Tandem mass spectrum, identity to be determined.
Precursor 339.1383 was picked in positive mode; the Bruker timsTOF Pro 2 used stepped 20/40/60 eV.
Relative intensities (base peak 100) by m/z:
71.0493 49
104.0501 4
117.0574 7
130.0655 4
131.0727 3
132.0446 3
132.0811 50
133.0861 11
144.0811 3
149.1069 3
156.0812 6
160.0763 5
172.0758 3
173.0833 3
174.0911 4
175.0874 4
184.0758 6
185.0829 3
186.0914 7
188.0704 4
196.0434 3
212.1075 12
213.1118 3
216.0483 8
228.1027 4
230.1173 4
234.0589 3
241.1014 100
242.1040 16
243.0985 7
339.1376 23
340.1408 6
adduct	[M+H]+
neutral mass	338.1300
precursor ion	C16H23N2O4S+
fragments	241.1014 C11H17N2O2S+; 216.0483 C12H10NOS+; 212.1075 C14H14NO+; 132.0811 C9H10N+; 71.0493 C4H7O+
formula	C16H22N2O4S
rdbe	7
groups	amide, sulfonamide, benzene ring
smiles	C1CCC(C(=O)N2CCCc3ccc(S(=O)(=O)N(C)C)cc32)O1
